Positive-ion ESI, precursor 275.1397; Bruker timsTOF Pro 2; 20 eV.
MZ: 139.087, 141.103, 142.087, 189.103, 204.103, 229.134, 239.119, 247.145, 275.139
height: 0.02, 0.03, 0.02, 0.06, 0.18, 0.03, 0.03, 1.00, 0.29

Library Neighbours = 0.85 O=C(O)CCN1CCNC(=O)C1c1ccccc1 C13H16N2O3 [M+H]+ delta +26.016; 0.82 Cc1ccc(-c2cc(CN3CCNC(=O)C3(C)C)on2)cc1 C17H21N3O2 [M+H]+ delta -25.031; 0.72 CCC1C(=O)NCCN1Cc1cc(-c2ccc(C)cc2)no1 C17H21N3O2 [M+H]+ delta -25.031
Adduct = [M+H]+
Candidate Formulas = C8H18N8OS (0.0 ppm), C15H18N2O3 (+2.5 ppm), C13H23O4P (-3.5 ppm), C15H21ClF2 (+8.9 ppm); 19 CHNOPSFCl formulas within 10 ppm
Formula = C15H18N2O3
Neutral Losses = CO (carbon monoxide) to 247.145
Rdbe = 8
Smiles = c1ccc(C2C(=O)NCCN2CC2(C(=O)O)CC2)cc1
